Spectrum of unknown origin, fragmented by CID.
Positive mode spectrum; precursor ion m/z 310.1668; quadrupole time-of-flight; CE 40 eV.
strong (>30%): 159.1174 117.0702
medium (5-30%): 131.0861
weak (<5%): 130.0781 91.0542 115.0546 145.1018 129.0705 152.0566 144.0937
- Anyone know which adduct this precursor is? [M+H]+
- Which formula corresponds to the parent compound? C17H19N5O
- Functional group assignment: amide, nitrile, benzene ring
- Identify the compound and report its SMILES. CC(NC(=O)Cn1cnnc1C#N)c1ccc2c(c1)CCCC2
